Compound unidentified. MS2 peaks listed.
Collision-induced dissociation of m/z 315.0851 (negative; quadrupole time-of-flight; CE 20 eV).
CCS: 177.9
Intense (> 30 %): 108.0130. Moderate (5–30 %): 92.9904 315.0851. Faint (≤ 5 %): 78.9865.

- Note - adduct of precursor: [M-H]-
- Formula: C13H20N2O3S2
- Structure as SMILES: CNS(=O)(=O)CC(=O)NCc1cc2c(s1)CCCCC2
